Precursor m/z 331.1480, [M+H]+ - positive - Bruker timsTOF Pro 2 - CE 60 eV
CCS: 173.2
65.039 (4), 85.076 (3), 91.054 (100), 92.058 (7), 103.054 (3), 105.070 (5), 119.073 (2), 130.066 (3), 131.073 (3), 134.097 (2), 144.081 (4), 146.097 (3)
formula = C18H22N2O2S
smiles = CN1CCN(S(=O)(=O)Cc2ccccc2)C(c2ccccc2)C1
name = 4-methyl-2-phenyl-1-phenylmethanesulfonylpiperazine
